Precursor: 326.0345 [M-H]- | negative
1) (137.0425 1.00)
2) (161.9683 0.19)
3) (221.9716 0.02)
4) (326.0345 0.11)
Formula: C14H17NO2S3
Fragments: 161.9683 C4H4NO2S2-, 137.0425 C8H9S-
Smiles: Cc1ccccc1CSCCNS(=O)(=O)c1cccs1
Instrument: Orbitrap ID-X
Collision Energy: NCE 30
